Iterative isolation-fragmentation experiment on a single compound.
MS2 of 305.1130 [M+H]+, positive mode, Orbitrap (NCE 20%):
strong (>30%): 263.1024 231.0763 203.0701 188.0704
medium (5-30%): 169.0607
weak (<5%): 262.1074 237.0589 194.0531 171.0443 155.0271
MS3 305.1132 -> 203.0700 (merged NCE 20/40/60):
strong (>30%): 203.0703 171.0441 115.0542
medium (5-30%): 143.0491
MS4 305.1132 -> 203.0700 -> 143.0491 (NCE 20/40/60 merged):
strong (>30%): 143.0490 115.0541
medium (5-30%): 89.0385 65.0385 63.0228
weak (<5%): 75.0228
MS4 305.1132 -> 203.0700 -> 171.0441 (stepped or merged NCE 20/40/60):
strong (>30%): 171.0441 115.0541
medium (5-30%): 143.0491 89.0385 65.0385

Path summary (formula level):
C15H17N2O5+ -(C3H6N2O2)-> C12H11O3+ -(C2H4O2)-> C10H7O+
C15H17N2O5+ -(C3H6N2O2)-> C12H11O3+ -(CH4O)-> C11H7O2+
Molecular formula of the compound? C15H16N2O5. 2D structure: COC(=O)C1C2c3ccccc3OC1(C)NC(=O)N2C(C)=O. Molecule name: (Chimeric precursor selection).
